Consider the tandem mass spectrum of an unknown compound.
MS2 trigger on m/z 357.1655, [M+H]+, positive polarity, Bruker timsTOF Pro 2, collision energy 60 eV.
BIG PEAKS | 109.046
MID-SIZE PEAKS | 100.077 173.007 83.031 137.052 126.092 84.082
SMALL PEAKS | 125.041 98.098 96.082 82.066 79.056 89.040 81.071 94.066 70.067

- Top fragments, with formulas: 173.007 C7H6FO2S+, 126.092 C7H12NO+, 109.046 C7H6F+, 100.077 C5H10NO+, 98.098 C6H12N+, 96.082 C6H10N+, 84.082 C5H10N+
- What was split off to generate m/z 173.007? C10H20N2O
- State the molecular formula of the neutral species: C17H25FN2O3S
- Note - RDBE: 6
- Key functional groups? tertiary amine; sulfonamide; benzene ring; piperidine; morpholine; aryl fluoride
- Name: 4-{[1-(2-fluoro-6-methylbenzenesulfonyl)piperidin-2-yl]methyl}morpholine
- Write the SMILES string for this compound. Cc1cccc(F)c1S(=O)(=O)N1CCCCC1CN1CCOCC1
